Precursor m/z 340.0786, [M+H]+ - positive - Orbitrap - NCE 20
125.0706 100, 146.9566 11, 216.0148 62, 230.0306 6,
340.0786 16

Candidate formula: C14H17N3O3S2. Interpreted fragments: 216.0148 C8H10NO2S2+; 146.9566 C4H3O2S2+; 125.0706 C6H9N2O+. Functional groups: sulfonamide; pyrrolidine; thiophene; pyrimidine. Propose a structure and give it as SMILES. Cc1cc(C)nc(OC2CCN(S(=O)(=O)c3cccs3)C2)n1.
